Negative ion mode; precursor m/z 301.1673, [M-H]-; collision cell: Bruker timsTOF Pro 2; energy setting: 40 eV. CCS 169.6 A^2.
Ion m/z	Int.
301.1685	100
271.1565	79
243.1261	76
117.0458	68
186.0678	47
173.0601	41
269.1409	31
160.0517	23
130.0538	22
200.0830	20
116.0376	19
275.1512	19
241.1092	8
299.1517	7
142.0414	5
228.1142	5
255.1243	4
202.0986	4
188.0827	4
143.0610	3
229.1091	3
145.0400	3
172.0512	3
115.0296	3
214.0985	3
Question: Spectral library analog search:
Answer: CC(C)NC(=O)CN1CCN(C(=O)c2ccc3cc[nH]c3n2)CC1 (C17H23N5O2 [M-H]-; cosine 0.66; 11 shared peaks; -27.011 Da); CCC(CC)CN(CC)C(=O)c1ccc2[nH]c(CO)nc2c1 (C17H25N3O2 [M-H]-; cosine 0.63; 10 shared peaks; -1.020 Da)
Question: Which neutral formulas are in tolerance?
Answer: C16H22N4O2 (+1.0 ppm), C11H25F3N4S (-2.1 ppm), C14H27N2O3P (-4.5 ppm), C11H22F4N4O (+5.3 ppm), C16H27FO2S (+9.9 ppm); 17 CHNOPSFCl formulas within 10 ppm
Question: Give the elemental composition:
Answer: C16H22N4O2
Question: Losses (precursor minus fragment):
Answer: CH2O (formaldehyde) to 271.1565
Question: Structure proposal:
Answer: c1cc(C(=O)N2CCCN(C(C)CO)CC2)c2nc[nH]c2c1
